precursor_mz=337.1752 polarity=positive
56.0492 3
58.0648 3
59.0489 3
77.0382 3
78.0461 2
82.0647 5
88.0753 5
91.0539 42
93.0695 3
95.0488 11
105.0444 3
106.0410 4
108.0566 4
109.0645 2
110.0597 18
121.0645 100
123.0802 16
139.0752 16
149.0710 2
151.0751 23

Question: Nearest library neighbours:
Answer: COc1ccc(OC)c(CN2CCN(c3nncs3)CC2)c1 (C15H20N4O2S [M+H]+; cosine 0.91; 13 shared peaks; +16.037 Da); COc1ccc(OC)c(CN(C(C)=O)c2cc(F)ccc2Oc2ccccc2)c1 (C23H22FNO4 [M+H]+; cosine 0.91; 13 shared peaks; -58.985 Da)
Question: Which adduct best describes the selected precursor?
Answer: [M+H]+
Question: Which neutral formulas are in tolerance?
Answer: C20H29ClS (+0.2 ppm), C17H24N2O5 (-1.8 ppm), C16H30FO2PS (-2.7 ppm), C23H22F2 (-3.1 ppm), C16H27F2O3P (+4.0 ppm); 17 CHNOPSFCl formulas within 5 ppm
Question: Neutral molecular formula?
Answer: C17H24N2O5
Question: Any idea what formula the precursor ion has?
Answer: C17H25N2O5+
Question: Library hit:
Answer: N-(2,5-DIMETHOXYBENZYL)-1-(2-METHOXYETHYL)-5-OXO-3-PYRROLIDINECARBOXAMIDE
Question: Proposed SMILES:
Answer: COCCN1CC(C(=O)NCc2cc(OC)ccc2OC)CC1=O
Question: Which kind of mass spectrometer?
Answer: Orbitrap ID-X
Question: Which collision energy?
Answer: NCE 60
